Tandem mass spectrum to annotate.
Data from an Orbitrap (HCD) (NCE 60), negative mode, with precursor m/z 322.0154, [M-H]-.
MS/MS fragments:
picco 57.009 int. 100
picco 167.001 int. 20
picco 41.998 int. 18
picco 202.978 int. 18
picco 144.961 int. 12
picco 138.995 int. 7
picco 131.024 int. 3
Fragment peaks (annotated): 202.978 C7H5Cl2N2O-, 138.995 C7H4ClO-, 131.024 C7H3N2O-, 57.009 CHN2O-, 41.998 CNO-. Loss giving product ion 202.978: C7H5NO. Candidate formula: C14H11Cl2N3O2. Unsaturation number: 10. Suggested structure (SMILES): O=C(NNC(=O)c1ccc(Cl)cc1Cl)Nc1ccccc1.
